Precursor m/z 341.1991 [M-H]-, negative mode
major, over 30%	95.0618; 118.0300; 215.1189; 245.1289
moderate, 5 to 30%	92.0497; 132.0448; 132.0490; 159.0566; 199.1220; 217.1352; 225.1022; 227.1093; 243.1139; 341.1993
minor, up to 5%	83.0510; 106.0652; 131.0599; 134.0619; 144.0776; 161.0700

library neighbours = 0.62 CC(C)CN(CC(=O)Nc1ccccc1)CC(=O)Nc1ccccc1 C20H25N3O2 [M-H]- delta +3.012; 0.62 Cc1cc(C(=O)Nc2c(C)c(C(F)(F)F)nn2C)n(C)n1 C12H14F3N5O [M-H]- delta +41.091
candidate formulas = C19H26N4O2 (+2.3 ppm), C19H34OS2 (+3.7 ppm), C17H25F3N4 (+9.5 ppm); 33 CHNOPSFCl formulas within 10 ppm
formula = C19H26N4O2
precursor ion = C19H25N4O2-
smiles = Cc1cc(C(=O)Nc2cccc(CN3CCC(CO)CC3)c2)n(C)n1
instrument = Bruker timsTOF Pro 2
collision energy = 40 eV
ccs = 191.9
